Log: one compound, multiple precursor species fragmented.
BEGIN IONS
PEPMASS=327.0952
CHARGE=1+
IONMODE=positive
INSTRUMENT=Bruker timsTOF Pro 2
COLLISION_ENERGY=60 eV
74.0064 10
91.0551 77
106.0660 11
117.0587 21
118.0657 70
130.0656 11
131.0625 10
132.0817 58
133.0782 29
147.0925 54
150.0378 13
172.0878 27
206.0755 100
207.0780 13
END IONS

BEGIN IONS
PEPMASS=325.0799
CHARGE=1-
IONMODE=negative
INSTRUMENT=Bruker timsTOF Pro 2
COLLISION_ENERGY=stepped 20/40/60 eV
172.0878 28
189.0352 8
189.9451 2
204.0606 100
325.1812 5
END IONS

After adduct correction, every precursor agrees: 326.0879 from 327.0952 as [M+H]+; 326.0872 from 325.0799 as [M-H]-.
Formula: C13H18N4O2S2
Fragments: from the [M-H]- precursor, 204.0606 C10H10N3S-; 172.0878 C10H10N3-
Smiles: Cc1ccc(-c2nnc(SCCNS(C)(=O)=O)n2C)cc1
